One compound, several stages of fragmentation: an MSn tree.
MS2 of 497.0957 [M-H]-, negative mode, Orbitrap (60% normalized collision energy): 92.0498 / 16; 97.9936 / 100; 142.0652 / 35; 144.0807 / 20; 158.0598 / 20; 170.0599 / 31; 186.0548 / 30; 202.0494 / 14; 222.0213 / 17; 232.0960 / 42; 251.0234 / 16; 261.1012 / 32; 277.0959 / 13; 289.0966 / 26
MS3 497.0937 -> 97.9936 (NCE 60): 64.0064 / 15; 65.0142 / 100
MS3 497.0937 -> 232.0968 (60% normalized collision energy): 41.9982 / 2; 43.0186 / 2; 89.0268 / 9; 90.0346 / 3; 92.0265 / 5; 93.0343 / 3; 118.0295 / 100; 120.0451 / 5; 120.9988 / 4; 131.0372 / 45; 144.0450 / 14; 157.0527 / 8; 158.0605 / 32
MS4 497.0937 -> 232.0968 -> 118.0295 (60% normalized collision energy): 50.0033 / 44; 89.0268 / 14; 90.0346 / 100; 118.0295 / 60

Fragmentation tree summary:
C23H21N4O5S2- -(C20H19N2O5S)-> C3H2N2S-
1. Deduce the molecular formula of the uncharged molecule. C23H22N4O5S2
2. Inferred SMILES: CCOC(=O)C1(C)C=C(Nc2ccc(S(=O)(=O)Nc3nccs3)cc2)C(=O)N1c1ccccc1
